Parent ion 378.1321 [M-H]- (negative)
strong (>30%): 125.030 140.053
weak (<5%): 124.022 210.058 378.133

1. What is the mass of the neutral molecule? 379.1388
2. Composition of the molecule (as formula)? C18H25N3O2S2
3. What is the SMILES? CN1CCCc2ccc(S(=O)(=O)NCc3nc(C(C)(C)C)cs3)cc21
4. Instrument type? Bruker timsTOF Pro 2
5. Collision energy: 40 eV
6. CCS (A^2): 199.2
